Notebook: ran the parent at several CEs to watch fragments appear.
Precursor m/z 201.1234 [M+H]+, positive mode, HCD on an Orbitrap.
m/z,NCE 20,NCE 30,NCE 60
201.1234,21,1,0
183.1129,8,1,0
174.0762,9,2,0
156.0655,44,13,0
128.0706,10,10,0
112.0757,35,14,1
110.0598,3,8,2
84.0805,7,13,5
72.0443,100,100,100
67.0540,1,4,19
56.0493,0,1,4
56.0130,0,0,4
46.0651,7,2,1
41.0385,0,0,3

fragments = 156.0655 C7H10NO3+, 128.0706 C6H10NO2+, 112.0757 C6H10NO+, 84.0805 C5H10N+, 72.0443 C3H6NO+, 67.0540 C5H7+
formula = C9H16N2O3
smiles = CN(C)C(=O)N1CCC(C(=O)O)CC1
